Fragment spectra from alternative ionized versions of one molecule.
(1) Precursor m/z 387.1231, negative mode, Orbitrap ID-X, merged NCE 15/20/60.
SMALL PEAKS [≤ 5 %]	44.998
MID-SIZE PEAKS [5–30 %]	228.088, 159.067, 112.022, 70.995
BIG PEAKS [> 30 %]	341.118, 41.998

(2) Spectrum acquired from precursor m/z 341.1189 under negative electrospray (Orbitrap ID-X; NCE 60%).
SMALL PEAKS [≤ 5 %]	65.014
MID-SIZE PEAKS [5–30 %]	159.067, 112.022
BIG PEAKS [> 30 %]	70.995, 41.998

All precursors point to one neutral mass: 342.1249 from 387.1231 as [M+HCOO]-; 342.1262 from 341.1189 as [M-H]-.
Formula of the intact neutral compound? C16H18N6OS
Assign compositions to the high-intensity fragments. from the [M+HCOO]- precursor, 341.118 C16H17N6OS-; 228.088 C11H10N5O-; 112.022 C5H6NS-; 41.998 CNO-
Putative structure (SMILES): Cc1nc(C)c(C(=O)NCCNc2cc(-n3cccc3)ncn2)s1
